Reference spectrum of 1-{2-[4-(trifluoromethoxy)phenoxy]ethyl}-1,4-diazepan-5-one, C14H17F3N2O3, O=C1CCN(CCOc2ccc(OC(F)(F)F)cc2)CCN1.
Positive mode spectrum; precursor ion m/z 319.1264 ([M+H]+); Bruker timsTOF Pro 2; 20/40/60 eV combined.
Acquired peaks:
MAJOR [> 30 %]	277.1162 [C12H16F3N2O2+] 319.1268 [C14H18F3N2O3+]
MODERATE [5–30 %]	234.0741 [C10H11F3NO2+] 248.0897 [C11H13F3NO2+]
MINOR [≤ 5 %]	91.0544 [C7H7+] 98.0603 [C5H8NO+] 99.0915 [C5H11N2+] 205.0475 [C9H8F3O2+] 260.0893 [C12H13F3NO2+]
